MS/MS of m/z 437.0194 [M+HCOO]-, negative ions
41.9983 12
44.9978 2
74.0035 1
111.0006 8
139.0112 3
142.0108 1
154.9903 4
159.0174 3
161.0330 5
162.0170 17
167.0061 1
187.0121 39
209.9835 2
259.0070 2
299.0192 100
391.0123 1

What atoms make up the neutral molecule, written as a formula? C15H12ClF3N2O3S
Which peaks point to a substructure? 41.9983 = cyanate
Class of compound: Benzene and substituted derivatives / Benzoic acids and derivatives
Top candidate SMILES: c1(Cl)ccc(C(=O)NCCS(=O)(=O)c2ccc(C(F)(F)F)cn2)cc1
Instrument: Orbitrap ID-X, MSn scans merged into one pseudo-MS2
Which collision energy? merged NCE 15/20/40/60
